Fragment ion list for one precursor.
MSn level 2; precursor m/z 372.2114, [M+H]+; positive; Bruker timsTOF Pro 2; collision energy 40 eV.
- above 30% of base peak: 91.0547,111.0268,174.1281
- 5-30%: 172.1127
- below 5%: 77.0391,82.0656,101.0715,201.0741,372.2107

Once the [M+H]+ adduct is accounted for, M = 372.2114 - 1.0073 = 371.2041 Da.
Taking C21H29N3OS from the 48 candidates at 10 ppm (+2.7 ppm error, RDBE 9).
With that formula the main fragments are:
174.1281 C12H16N+, loss of C9H14N2OS
172.1127 C12H14N+, loss of C9H16N2OS
111.0268 C6H7S+, loss of C15H23N3O
91.0547 C7H7+, loss of C14H23N3OS; benzyl/tropylium
Matched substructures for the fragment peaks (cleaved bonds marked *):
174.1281 *CC1CCN(Cc2ccccc2)C1
172.1127 *CC1CCN(Cc2ccccc2)C1
111.0268 *Cc1sccc1C
91.0547 *Cc1ccccc1
Here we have 2-{[(1-benzylpyrrolidin-3-yl)methyl](methyl)amino}-N-[(3-methylthiophen-2-yl)methyl]acetamide, C21H29N3OS, whose SMILES is Cc1ccsc1CNC(=O)CN(C)CC1CCN(Cc2ccccc2)C1.
